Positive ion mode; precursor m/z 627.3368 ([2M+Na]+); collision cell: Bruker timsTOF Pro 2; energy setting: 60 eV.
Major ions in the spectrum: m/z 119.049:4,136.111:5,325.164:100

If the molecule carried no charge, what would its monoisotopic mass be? 302.1743. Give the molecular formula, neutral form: C16H22N4O2. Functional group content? amide, methoxy, pyrazole. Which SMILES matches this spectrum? COCCn1cc(NC(=O)c2cc(C)n(C3CC3)c2C)cn1.
